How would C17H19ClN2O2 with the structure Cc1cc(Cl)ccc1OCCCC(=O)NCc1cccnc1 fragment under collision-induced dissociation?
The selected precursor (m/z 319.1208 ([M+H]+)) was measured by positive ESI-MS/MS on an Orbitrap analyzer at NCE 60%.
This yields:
# below 5%
150.078 69.033
# 5-30%
120.044 109.076 93.057 65.038
# above 30% of base peak
107.060 92.049
